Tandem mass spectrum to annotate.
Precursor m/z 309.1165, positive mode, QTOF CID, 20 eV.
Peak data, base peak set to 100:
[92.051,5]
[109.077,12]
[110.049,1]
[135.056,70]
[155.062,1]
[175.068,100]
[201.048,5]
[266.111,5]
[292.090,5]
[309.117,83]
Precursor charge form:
[M+H]+
Q: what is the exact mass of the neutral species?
308.1085
Formula, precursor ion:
C14H15F2N4O2+
Identify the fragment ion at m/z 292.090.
C14H12F2N3O2+
Which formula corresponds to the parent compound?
C14H14F2N4O2
How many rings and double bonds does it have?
9
Substructure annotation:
urea; pyridine
Compound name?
3-[6-(2,2-difluoroethoxy)pyridin-2-yl]-1-[(pyridin-3-yl)methyl]urea
Identify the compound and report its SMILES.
O=C(NCc1cccnc1)Nc1cccc(OCC(F)F)n1
